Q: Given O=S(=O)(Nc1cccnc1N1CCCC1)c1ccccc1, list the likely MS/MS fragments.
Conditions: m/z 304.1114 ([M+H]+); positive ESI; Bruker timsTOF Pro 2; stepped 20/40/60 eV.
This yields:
above 30% of base peak: 120.058,163.112,121.075,304.112,108.069
5-30%: 134.073,119.062,135.080,94.055
below 5%: 146.085,93.047,162.103
CCS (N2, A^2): 165.6
